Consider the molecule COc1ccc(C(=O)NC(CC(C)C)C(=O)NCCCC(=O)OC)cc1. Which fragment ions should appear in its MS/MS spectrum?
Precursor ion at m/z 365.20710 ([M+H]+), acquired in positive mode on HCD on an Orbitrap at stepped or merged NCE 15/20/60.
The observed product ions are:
+++ over 30%: 135.04366 [C8H7O2+]; 118.08609 [C5H12NO2+]; 248.12796 [C14H18NO3+]
++ 5 to 30%: 220.13319 [C13H18NO2+]; 101.05939 [C5H9O2+]
+ up to 5%: 59.04882 [C3H7O+]; 125.05929 [C7H9O2+]; 95.04874 [C6H7O+]
